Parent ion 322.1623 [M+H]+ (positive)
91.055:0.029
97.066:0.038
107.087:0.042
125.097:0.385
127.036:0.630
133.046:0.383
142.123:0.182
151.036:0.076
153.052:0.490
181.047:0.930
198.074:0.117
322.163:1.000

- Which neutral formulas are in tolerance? C13H19N7O3 (+0.3 ppm), C18H21F2NO2 (+3.1 ppm), C12H23N3O7 (+4.4 ppm), C12H24ClN5O3 (-5.4 ppm); 27 CHNOPSFCl formulas within 10 ppm
- Deduce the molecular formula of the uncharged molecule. C18H21F2NO2
- Fragment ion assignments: 181.047 C10H7F2O+; 153.052 C9H7F2+; 127.036 C7H5F2+
- Anyone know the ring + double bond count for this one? 8
- Please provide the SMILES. CC1(C)C(NC(=O)C2CC2c2c(F)cccc2F)C2CCOC21
- Which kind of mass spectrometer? Bruker timsTOF Pro 2
- Energy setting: 20/40/60 eV combined
- CCS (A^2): 172.9
